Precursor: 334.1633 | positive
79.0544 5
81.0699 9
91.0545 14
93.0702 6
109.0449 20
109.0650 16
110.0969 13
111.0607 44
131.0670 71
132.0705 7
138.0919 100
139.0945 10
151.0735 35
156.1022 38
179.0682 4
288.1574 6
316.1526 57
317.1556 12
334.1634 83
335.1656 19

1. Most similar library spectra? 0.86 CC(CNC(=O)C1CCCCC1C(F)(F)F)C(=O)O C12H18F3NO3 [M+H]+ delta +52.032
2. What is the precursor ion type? [M+H]+
3. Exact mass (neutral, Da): 333.1552
4. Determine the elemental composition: C16H22F3NO3
5. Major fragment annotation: 316.1526 C16H21F3NO2+, 138.0919 C8H12NO+, 131.0670 C7H9F2+
6. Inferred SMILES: C1CCC(C(F)(F)F)CC1C(=O)N1CCC2(CC1)CC2C(=O)O
7. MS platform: Bruker timsTOF Pro 2
8. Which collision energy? stepped 20/40/60 eV
9. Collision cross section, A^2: 178.3
